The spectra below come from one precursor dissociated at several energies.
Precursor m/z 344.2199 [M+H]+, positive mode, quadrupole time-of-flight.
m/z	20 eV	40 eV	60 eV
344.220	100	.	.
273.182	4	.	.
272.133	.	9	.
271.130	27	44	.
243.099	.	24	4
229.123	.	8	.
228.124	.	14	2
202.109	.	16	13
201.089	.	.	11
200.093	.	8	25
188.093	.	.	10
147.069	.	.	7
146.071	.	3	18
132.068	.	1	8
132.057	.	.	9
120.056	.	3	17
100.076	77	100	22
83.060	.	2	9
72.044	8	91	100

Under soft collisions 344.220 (C17H26N7O+) leads; under hard collisions 72.044 (C3H6NO+) leads.
- What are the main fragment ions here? 271.130 C13H15N6O+, 243.099 C11H11N6O+, 228.124 C12H14N5+, 202.109 C10H12N5+, 200.093 C10H10N5+, 146.071 C8H8N3+, 120.056 C6H6N3+, 100.076 C5H10NO+
- What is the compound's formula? C17H25N7O
- Structure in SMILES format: CCN(CC)C(=O)N1CCN(c2ccc(-n3ccc(C)n3)nn2)CC1
